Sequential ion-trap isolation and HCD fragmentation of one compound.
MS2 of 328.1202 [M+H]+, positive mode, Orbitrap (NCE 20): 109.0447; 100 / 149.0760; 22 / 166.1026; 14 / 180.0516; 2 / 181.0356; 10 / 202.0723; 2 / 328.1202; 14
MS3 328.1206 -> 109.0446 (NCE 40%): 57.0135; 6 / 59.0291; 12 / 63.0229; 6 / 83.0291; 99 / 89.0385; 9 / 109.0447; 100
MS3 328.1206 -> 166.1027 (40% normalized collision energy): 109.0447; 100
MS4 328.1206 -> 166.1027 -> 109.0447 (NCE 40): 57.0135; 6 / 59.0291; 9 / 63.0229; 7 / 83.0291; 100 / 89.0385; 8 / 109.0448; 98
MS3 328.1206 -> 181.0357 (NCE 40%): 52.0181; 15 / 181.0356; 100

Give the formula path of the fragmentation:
C16H15FN5O2+ -(C9H9N5O2)-> C7H6F+
C16H15FN5O2+ -(C6H2N4O2)-> C10H13FN+ -(C3H7N)-> C7H6F+
{"formula": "C16H14FN5O2", "smiles": "c1(CN(C(=O)c2[nH]nc3c(=O)[nH]cnc23)C2CC2)ccccc1F"}
